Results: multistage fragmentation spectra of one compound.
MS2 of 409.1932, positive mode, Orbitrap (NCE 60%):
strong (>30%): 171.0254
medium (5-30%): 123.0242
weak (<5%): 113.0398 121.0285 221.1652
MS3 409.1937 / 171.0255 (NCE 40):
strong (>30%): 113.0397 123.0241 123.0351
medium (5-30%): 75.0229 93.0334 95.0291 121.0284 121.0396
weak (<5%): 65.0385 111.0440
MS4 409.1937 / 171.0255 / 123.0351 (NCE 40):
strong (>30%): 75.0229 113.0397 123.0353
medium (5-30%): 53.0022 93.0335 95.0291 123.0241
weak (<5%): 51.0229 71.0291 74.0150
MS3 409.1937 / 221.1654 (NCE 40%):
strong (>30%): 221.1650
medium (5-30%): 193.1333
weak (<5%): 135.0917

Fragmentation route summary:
C21H27F2N2O4+, minus C13H22N2O2 gives C8H5F2O2+
C21H27F2N2O4+, minus C8H6F2O3 gives C13H21N2O+
adduct: [M+H]+
formula: C21H26F2N2O4
name: 1-[2-(difluoromethoxy)benzoyl]-2-[3-(oxan-4-yl)azetidine-1-carbonyl]pyrrolidine
smiles: O=C(C1CCCN1C(=O)c1ccccc1OC(F)F)N1CC(C2CCOCC2)C1
